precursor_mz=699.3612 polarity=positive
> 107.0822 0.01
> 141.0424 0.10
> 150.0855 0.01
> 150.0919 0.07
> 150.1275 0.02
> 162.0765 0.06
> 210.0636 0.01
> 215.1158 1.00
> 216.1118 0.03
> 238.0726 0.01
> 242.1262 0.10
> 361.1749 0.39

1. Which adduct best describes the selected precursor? [2M+Na]+
2. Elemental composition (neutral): C18H22N6O
3. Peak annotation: 361.1749 C18H22N6NaO+; 215.1158 C11H16N2NaO+; 150.0919 C9H12NO+; 141.0424 C7H6N2Na+
4. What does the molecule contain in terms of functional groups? urea, benzene ring, pyrrolidine
5. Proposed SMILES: n1(-c2ccccc2)nnnc1C(C)NC(=O)N1CC2CC=CCC2C1
6. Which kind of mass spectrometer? Bruker timsTOF Pro 2
7. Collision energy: 60 eV
8. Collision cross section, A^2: 265.1
